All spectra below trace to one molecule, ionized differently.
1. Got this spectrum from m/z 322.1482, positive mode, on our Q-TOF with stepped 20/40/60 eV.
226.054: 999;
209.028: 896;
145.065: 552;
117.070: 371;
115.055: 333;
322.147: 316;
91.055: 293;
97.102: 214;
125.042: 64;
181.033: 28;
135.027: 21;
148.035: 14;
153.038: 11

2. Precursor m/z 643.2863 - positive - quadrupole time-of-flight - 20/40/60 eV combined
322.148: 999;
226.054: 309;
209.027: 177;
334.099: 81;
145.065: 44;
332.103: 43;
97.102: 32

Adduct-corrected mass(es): 321.1409 from 322.1482 as [M+H]+; 321.1395 from 643.2863 as [2M+H]+.
What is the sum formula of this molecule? C17H23NO3S. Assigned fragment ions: from the [M+H]+ precursor, 226.054 C10H12NO3S+, 209.028 C10H9O3S+, 145.065 C10H9O+, 117.070 C9H9+, 115.055 C9H7+. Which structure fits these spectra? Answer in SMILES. C1CCC1(CC)CNC(=O)C1Cc2cc(C)ccc2S1(=O)=O.
